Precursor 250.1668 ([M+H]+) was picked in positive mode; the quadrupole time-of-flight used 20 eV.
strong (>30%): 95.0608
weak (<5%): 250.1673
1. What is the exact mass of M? 249.1590
2. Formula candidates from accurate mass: C12H19N5O (+2.3 ppm), C9H20FN5O2 (-2.3 ppm), C12H27NS2 (+4.1 ppm), C10H24N3O2P (-4.4 ppm), C11H23NO5 (+7.6 ppm); 6 CHNOPSFCl formulas within 10 ppm
3. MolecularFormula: C12H19N5O
4. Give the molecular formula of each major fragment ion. 95.0608 C5H7N2+
5. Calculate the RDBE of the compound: 6
6. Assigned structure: n1nc(NCc2cnn(C)c2)oc1CC(C)(C)C
